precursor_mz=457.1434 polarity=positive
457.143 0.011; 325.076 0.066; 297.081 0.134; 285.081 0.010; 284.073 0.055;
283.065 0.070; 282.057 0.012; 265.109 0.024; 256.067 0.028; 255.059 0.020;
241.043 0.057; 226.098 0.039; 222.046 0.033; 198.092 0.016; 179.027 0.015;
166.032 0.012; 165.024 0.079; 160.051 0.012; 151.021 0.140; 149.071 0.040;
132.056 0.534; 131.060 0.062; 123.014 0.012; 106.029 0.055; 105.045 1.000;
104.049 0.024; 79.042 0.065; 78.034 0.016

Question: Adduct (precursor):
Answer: [M+H]+
Question: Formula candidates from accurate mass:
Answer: C18H27F3N2O4S2 (-0.7 ppm), C14H26FN6O6PS (+1.1 ppm), C24H20N6O2S (-1.6 ppm), C22H19F3N6S (+3.8 ppm); 162 CHNOPSFCl formulas within 5 ppm
Question: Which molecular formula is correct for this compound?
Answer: C24H20N6O2S
Question: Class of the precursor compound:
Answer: Organoheterocyclic compounds > Azoles > Oxadiazoles
Question: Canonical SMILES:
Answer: COc1ccc(-n2c(SCc3nc(-c4ccc(C)cc4)no3)nnc2-c2ccncc2)cc1
Question: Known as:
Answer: JW74
Question: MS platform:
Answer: Orbitrap ID-X
Question: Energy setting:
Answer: NCE 45%
